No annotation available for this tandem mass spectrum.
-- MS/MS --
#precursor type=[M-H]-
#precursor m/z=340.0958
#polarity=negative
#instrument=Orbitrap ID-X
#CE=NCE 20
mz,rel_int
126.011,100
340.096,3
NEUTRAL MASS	341.1043
FORMULA	C17H16ClN5O
GROUPS	urea, benzene ring, pyridine, pyrazole, aryl chloride
SMILES	Cn1nc(-c2ccccn2)cc1CNC(=O)Nc1ccccc1Cl
